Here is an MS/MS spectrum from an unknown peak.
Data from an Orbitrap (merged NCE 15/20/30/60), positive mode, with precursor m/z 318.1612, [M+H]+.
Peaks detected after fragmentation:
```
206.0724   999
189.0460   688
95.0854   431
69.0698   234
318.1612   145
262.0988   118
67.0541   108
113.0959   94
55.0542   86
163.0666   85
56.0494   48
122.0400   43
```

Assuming [M+H]+, subtracting the adduct gives 318.1612 - 1.0073 = 317.1539 Da for the neutral.
Within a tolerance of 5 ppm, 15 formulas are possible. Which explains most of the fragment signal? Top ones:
C17H20FN3O2 -0.1 ppm, 100%
C8H22F2N7O2P -0.4 ppm, 99%
C12H21ClFN7 +2.6 ppm, 90%
Chosen: C17H20FN3O2. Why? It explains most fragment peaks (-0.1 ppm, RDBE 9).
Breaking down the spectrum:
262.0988 C13H13FN3O2+, loss of C4H8
206.0724 C10H9FN3O+, loss of C7H12O
189.0460 C10H6FN2O+, loss of C7H15NO
113.0959 C7H13O+, loss of C10H8FN3O
95.0854 C7H11+, loss of C10H10FN3O2
69.0698 C5H9+, loss of C12H12FN3O2
67.0541 C5H7+, loss of C12H14FN3O2
Product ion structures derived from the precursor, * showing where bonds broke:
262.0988 *OCCC(*)NC(=O)c1cnn(-c2ccccc2F)c1
206.0724 *NC(=O)c1cnn(-c2ccccc2F)c1
189.0460 *C(=O)c1cnn(-c2ccccc2F)c1
113.0959 *C1CCOC(C)(C)C1
This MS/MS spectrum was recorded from CC1(C)CC(NC(=O)c2cnn(-c3ccccc3F)c2)CCO1, which has the formula C17H20FN3O2.
